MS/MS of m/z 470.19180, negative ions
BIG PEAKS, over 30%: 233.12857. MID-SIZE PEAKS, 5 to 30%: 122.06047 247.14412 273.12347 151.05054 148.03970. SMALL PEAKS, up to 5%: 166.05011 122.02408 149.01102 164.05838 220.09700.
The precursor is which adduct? [M+HCOO]-
Proposed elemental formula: C23H27N3O5
Groups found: amide; benzene ring; pyrimidine
Structural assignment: O=C(Cn1c2c(c(=O)n(C3CCCCC3)c1=O)CCC2)Nc1ccc2c(c1)OCCO2
Which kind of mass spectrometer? Orbitrap ID-X
CE: 60% (normalized)
